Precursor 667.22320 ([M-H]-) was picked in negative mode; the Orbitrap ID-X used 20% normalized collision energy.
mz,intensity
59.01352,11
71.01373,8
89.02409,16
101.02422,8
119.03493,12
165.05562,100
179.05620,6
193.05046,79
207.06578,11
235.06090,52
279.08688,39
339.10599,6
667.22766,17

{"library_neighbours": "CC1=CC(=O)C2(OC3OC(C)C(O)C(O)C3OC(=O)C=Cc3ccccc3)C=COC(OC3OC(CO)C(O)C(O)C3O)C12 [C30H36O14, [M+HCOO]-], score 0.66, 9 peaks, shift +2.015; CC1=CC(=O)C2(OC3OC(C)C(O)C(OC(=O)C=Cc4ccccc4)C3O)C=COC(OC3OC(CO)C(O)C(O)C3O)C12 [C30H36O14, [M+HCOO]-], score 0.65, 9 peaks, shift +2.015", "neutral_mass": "668.2316", "formula": "C31H40O16", "class": "Terpene glycosides", "smiles": "COc1ccc(C=CC(=O)OC2C(C)OC(OC3C=C(CO)C4C(OC5OC(CO)C(O)C(O)C5O)OC=CC34)C(O)C2O)cc1O", "name": "Scropheanoside I"}
